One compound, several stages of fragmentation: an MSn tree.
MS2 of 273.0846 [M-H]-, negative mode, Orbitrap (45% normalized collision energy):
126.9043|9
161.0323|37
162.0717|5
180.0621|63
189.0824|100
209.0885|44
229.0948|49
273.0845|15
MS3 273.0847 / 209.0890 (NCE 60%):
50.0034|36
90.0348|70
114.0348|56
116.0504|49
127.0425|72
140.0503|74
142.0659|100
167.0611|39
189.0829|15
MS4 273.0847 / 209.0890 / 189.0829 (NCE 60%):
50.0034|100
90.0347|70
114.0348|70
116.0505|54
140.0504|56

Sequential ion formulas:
C12H12F3N2O2-, minus CHFO2 gives C11H11F2N2-, minus FH gives C11H10FN2-
1. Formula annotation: C12H13F3N2O2
2. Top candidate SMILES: O=C(O)C1CCN(c2ccc(C(F)(F)F)cn2)CC1
